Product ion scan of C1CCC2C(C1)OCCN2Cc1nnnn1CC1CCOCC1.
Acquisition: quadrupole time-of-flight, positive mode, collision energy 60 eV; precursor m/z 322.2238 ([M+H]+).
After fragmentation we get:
{"peaks": [[154.123, 100, "C9H16NO+"], [86.061, 14, "C4H8NO+"], [81.071, 11, "C6H9+"], [72.045, 4, "C3H6NO+"], [124.113, 3, "C8H14N+"], [79.054, 2, "C6H7+"]]}
